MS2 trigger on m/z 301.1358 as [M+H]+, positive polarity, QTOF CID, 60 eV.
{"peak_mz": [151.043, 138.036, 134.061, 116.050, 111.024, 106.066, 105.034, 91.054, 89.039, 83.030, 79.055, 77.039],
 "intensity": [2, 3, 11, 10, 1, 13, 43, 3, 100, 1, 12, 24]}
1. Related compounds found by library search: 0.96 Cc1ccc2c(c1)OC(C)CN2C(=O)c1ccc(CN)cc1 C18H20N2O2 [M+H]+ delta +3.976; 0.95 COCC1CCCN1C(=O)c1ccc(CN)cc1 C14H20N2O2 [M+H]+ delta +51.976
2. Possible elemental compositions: C14H18F2N2O3 (-0.1 ppm), C17H17FN2O2 (+3.7 ppm), C10H25N2O4PS (+4.2 ppm), C14H18F6 (-9.2 ppm), C7H21FN8S2 (-9.8 ppm); 39 CHNOPSFCl formulas within 10 ppm
3. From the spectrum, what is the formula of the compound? C17H17FN2O2
4. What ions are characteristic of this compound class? 91.054 = benzyl/tropylium
5. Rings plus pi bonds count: 10
6. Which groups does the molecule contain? amide, primary amine, benzene ring, aryl fluoride
7. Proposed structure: CC1CN(C(=O)c2ccc(CN)cc2)c2ccc(F)cc2O1
